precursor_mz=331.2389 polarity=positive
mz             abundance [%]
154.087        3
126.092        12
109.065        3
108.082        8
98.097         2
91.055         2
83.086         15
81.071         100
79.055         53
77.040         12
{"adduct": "[M+H]+", "formula": "C20H30N2O2", "fragments": "83.086 C6H11+; 81.071 C6H9+; 79.055 C6H7+", "smiles": "O=C(NC1CC=CCC1)C1CCCCC1C(=O)NC1CC=CCC1", "name": "(1R,2R)-N1,N2-bis(cyclohex-3-en-1-yl)cyclohexane-1,2-dicarboxamide", "instrument": "Bruker timsTOF Pro 2", "collision_energy": "60 eV", "ccs": "188.0"}
